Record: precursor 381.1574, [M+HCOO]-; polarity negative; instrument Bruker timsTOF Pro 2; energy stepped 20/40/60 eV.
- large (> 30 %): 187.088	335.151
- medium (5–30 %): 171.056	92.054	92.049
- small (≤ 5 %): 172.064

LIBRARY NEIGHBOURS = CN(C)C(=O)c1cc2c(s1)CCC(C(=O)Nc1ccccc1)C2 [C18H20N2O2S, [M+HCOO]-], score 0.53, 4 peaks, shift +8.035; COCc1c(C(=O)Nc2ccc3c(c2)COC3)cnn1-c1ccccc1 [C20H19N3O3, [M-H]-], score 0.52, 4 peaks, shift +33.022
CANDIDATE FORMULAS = C10H22FN8O2P (+1.4 ppm), C19H20N4O2 (+1.7 ppm), C16H24N4O2S (-8.3 ppm), C10H23F3N4O5 (-8.5 ppm); 44 CHNOPSFCl formulas within 10 ppm
FORMULA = C19H20N4O2
SMILES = COc1cc(CNC(=O)NCc2ccc(C)nc2)c2ccccc2n1
